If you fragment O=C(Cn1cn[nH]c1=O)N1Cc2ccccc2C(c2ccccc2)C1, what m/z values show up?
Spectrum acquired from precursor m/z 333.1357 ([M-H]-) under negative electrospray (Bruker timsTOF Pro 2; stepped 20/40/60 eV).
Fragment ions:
Peak, peak_mz, I(rel), Ion
1, 333.1364, 100, C19H17N4O2-
2, 290.1302, 99, 
3, 96.0204, 27, C3H2N3O-
4, 124.0145, 25, C4H2N3O2-
5, 98.0350, 4, C3H4N3O-
6, 191.0869, 4, C15H11-
7, 84.0194, 2, C2H2N3O-
